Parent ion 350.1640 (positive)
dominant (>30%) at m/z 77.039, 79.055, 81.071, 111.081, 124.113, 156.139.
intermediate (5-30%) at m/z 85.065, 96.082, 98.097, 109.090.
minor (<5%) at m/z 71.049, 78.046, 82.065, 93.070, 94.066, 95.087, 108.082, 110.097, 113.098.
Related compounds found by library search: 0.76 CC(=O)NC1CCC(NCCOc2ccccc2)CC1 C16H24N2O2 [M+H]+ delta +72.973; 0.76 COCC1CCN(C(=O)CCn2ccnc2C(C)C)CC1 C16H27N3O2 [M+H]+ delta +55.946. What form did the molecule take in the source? [M+H]+. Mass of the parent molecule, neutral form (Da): 349.1557. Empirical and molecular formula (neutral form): C18H24ClN3O2. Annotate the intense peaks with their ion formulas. 156.139 C9H18NO+, 124.113 C8H14N+, 111.081 C7H11O+, 98.097 C6H12N+, 96.082 C6H10N+, 81.071 C6H9+, 79.055 C6H7+, 77.039 C6H5+. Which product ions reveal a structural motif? 77.039 = phenyl. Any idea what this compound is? 1-{2-[3-(3-chlorophenyl)-1,2,4-oxadiazol-5-yl]ethyl}-3-(methoxymethyl)azepane. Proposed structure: c1ccc(Cl)cc1-c1noc(CCN2CCCCC(COC)C2)n1. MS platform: Bruker timsTOF Pro 2. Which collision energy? 60 eV. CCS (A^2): 179.3.
